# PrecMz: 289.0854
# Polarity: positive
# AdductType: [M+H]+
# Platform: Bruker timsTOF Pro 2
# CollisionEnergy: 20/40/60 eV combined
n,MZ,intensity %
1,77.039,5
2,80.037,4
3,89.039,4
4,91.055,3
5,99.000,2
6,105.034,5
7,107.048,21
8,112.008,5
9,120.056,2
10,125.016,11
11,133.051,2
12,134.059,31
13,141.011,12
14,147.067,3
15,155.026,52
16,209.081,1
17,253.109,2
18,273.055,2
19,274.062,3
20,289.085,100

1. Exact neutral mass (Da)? 288.0778
2. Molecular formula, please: C14H13ClN4O
3. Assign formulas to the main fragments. 155.026 C8H8ClO+, 141.011 C7H6ClO+, 134.059 C8H8NO+, 125.016 C7H6Cl+, 107.048 C7H7O+
4. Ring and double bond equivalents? 10
5. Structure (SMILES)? COc1cc(CNc2cnc3[nH]ncc3c2)ccc1Cl
6. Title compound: N-[(4-chloro-3-methoxyphenyl)methyl]-1H-pyrazolo[3,4-b]pyridin-5-amine
